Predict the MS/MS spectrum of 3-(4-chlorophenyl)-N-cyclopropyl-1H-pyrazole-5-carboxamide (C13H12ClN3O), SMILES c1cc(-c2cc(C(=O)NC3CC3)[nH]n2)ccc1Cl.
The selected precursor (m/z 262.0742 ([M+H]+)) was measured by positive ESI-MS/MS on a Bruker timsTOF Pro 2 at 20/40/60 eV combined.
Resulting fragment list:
Faint (0-5%)	111.0008 [C6H4Cl+] 114.0347 114.0476 177.0222 [C9H6ClN2+]
Moderate (5-30%)	123.0007 149.0160
Intense (30-100%)	150.0115 205.0173 [C10H6ClN2O+]
